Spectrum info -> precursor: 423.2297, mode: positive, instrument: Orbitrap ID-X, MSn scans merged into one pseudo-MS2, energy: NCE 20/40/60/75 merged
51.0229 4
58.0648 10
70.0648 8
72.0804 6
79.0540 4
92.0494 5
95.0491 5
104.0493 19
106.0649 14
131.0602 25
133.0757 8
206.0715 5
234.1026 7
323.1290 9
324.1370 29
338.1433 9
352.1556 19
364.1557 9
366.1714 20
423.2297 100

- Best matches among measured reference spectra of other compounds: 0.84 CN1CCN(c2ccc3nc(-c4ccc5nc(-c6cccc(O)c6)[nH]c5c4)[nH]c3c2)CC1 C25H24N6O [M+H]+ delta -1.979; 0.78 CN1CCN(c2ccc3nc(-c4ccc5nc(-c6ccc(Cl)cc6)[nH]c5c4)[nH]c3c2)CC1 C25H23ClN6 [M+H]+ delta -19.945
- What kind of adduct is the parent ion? [M+H]+
- Candidate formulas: C21H37F2O2PS (+1.0 ppm), C26H26N6 (+1.3 ppm), C25H31ClN4 (-3.1 ppm), C14H30N8O7 (-3.1 ppm); 49 CHNOPSFCl formulas within 5 ppm
- Which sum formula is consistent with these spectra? C26H26N6
- Propose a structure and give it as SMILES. Cc1ccc(-c2nc3ccc(-c4nc5ccc(N6CCN(C)CC6)cc5[nH]4)cc3[nH]2)cc1
